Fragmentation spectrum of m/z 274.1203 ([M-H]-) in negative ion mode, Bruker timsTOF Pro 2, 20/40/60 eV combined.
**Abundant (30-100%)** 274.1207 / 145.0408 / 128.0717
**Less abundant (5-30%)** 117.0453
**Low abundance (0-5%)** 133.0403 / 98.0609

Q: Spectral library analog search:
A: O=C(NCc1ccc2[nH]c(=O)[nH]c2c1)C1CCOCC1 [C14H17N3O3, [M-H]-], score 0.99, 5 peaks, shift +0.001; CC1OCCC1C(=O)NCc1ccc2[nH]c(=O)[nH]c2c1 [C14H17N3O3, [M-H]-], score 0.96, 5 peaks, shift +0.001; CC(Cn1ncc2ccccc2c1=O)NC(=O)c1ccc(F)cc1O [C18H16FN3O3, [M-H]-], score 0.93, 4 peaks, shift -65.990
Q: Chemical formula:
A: C14H17N3O3
Q: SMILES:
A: O=C(NCc1ccc2[nH]c(=O)[nH]c2c1)C1CCCOC1
